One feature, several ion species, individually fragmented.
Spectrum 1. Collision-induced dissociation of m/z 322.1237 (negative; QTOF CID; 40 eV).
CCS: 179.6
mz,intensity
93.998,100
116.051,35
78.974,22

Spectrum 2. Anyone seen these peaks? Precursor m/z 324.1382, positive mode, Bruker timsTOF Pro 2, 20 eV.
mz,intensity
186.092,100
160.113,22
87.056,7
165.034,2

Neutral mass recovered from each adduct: 323.1310 from 322.1237 as [M-H]-; 323.1309 from 324.1382 as [M+H]+.
Question: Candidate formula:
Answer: C15H21N3O3S
Question: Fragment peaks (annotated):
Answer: from the [M+H]+ precursor, 186.092 C12H12NO+; 160.113 C11H14N+; 87.056 C3H7N2O+
Question: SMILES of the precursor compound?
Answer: CCCn1c(C(=O)NCCNS(C)(=O)=O)cc2ccccc21
Question: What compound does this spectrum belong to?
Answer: N-(2-methanesulfonamidoethyl)-1-propyl-1H-indole-2-carboxamide
